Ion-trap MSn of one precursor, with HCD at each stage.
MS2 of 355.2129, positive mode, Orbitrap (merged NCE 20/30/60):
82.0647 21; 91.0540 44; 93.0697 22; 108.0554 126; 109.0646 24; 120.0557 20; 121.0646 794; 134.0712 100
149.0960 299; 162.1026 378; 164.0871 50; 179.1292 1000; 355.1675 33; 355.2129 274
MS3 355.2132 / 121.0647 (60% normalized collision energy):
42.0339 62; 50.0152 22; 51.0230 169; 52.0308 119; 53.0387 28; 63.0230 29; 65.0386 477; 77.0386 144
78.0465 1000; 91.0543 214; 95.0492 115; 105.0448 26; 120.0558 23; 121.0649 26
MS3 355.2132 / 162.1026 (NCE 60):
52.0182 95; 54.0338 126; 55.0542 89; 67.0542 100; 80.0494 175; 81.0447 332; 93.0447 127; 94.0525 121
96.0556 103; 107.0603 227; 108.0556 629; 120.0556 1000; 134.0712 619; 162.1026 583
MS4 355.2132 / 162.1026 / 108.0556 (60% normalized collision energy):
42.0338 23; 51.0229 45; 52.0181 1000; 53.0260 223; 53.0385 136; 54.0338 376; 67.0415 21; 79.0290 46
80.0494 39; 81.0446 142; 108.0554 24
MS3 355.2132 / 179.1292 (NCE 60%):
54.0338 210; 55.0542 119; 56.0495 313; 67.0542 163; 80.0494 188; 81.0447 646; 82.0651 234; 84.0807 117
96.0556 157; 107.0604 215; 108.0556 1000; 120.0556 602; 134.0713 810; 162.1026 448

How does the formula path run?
C20H27N4O2+, minus C12H18N4O gives C8H9O+
C20H27N4O2+, minus C11H15NO2 gives C9H12N3+, minus C4H6 gives C5H6N3+
C20H27N4O2+, minus C11H12O2 gives C9H15N4+
Adduct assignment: [M+H]+. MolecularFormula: C20H26N4O2. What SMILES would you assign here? O=C(NC1CCCN(c2cccnn2)C1)C(CC)c1ccc(OC)cc1.
